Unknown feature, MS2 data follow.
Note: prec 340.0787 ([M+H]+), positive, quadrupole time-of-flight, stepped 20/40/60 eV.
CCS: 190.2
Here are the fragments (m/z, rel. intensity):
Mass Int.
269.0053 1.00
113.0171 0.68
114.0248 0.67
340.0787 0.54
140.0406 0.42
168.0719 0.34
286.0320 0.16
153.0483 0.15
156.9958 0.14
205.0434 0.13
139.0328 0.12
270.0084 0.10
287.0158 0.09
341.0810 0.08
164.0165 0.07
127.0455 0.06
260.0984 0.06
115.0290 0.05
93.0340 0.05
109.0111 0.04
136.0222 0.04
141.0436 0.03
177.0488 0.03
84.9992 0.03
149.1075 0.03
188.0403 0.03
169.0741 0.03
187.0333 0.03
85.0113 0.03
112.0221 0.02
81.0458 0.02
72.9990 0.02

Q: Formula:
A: C14H17N3O3S2
Q: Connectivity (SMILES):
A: Cc1nnc(COc2ccc(S(=O)(=O)NCC3CC3)cc2)s1
